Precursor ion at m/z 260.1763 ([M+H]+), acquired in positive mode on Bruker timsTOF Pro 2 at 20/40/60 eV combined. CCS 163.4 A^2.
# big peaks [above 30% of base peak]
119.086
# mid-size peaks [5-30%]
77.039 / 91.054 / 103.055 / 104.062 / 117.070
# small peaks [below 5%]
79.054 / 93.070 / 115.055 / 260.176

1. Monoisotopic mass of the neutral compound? 259.1685
2. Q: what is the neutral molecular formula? C15H21N3O
3. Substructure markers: 91.054 = benzyl/tropylium, 77.039 = phenyl
4. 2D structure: CCCCc1nnc(NCc2c(C)cccc2C)o1
